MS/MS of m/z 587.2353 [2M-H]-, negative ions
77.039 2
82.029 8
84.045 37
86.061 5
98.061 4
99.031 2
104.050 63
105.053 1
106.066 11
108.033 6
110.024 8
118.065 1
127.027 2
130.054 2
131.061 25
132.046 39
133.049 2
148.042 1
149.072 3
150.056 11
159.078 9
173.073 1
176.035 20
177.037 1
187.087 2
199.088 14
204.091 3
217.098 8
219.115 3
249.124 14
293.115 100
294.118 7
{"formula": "C14H18N2O5", "fragments": "293.115 C14H17N2O5-; 249.124 C13H17N2O3-; 199.088 C12H11N2O-; 176.035 C9H6NO3-; 132.046 C8H6NO-; 131.061 C8H7N2-; 104.050 C7H6N-; 84.045 C4H6NO-", "smiles": "COC1COCC1NC(=O)NCc1cccc(C(=O)O)c1", "name": "rac-3-[({[(3R,4S)-4-methoxyoxolan-3-yl]carbamoyl}amino)methyl]benzoic acid", "instrument": "Bruker timsTOF Pro 2", "collision_energy": "60 eV", "ccs": "237.3"}
